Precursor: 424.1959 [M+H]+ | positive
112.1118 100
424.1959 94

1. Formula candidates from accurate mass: C15H30FN7O2S2 (0.0 ppm), C20H24F3N5O2 (+1.0 ppm), C14H29N7O6S (-3.3 ppm), C15H33ClF2N3O4P (+5.0 ppm); 60 CHNOPSFCl formulas within 5 ppm
2. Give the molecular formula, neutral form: C20H24F3N5O2
3. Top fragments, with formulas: 112.1118 C7H14N+
4. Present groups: amide, tertiary amine, benzene ring, piperidine, pyrazole, aryl fluoride
5. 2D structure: CC1CCCCN1CC(=O)Nc1ccc(F)c(NC(=O)c2cnn(C)c2C(F)F)c1
6. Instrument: Orbitrap ID-X
7. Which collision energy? 20% (normalized)
